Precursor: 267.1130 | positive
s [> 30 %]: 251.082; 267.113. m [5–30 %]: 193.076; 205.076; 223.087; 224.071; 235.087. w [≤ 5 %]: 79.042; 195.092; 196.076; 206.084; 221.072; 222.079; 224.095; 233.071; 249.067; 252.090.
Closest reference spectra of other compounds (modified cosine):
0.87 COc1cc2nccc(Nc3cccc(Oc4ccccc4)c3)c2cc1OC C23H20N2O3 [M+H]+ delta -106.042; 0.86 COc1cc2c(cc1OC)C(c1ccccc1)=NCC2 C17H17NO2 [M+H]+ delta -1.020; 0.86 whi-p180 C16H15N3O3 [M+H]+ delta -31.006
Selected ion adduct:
[M+H]+
State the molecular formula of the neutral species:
C16H14N2O2
Precursor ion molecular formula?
C16H15N2O2+
Please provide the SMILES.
COc1ccc(C=C(C#N)c2cccnc2)cc1OC
Instrument:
Orbitrap ID-X
Collision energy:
merged NCE 20/45/60
